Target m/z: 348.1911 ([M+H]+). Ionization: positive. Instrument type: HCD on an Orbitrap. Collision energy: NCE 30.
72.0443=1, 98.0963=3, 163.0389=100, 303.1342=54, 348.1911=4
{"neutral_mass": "347.1845", "formula": "C18H25N3O4", "neutral_losses": "C2H7N (dimethylamine or ethylamine) to 303.1342", "groups": "amide, urea, benzene ring, piperidine", "smiles": "CN(C)C(=O)N1CCC(CNC(=O)c2cccc3c2OCCO3)CC1"}
